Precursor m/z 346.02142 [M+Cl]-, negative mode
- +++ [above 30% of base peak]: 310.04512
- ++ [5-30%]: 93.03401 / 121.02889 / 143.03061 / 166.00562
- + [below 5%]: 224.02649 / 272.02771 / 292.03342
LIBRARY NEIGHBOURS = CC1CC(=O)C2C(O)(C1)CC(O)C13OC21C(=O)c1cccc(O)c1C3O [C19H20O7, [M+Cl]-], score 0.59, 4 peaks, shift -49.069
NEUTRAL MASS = 311.0525
CANDIDATE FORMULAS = C15H12ClF2NO2 (-1.4 ppm), C6H14ClF3N5O2P (-1.8 ppm), C9H18N3O3PS2 (-2.3 ppm), C10H12ClF6NO (+2.8 ppm), C10H9F4N3O4 (-2.9 ppm); 35 CHNOPSFCl formulas within 5 ppm
FORMULA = C15H12ClF2NO2
PRECURSOR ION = C15H12Cl2F2NO2-
FRAGMENTS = 310.04512 C15H11ClF2NO2-; 292.03342 C15H9ClF2NO-; 121.02889 C7H5O2-; 93.03401 C6H5O-
NAME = N-(5-chloro-2-methylphenyl)-4-(difluoromethoxy)benzamide
SMILES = Cc1ccc(Cl)cc1NC(=O)c1ccc(OC(F)F)cc1
INSTRUMENT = Orbitrap ID-X
COLLISION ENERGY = stepped or merged NCE 15/20/60
